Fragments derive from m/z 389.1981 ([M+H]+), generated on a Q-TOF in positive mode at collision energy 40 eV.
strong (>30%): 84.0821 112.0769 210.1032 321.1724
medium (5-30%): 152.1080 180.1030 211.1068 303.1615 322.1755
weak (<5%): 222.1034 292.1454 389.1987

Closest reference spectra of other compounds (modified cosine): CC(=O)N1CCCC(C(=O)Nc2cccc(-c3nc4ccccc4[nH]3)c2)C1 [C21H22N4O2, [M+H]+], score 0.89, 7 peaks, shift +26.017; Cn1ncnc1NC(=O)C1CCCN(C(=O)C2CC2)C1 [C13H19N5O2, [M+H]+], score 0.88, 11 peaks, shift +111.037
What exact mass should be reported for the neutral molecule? 388.1899
Molecular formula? C23H24N4O2
Which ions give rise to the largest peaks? 321.1724 C19H21N4O+; 303.1615 C19H19N4+; 210.1032 C13H12N3+; 180.1030 C10H14NO2+; 152.1080 C9H14NO+; 112.0769 C6H10NO+; 84.0821 C5H10N+
Are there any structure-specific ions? 84.0821 = tetrahydropyridinium (piperidine type)
Which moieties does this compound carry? amide; benzene ring; piperidine; imidazole
Structure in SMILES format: O=C(Nc1cccc(-c2nc3ccccc3[nH]2)c1)C1CCCN(C(=O)C2CC2)C1
Substance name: N-[3-(1H-1,3-benzodiazol-2-yl)phenyl]-1-cyclopropanecarbonylpiperidine-3-carboxamide
